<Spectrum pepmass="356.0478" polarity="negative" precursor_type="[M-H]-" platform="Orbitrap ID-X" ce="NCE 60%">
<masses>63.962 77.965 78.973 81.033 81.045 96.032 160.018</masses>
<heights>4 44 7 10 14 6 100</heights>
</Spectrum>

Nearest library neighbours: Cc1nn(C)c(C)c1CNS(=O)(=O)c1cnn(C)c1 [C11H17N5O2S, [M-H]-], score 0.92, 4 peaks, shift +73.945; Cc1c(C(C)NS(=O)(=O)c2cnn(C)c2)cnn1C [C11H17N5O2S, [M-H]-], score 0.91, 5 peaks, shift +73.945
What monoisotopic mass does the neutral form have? 357.0550
What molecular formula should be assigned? C14H16ClN3O4S
Which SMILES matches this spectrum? c1(S(=O)(=O)NCC(Cc2ccccc2Cl)C(=O)O)cn(C)cn1
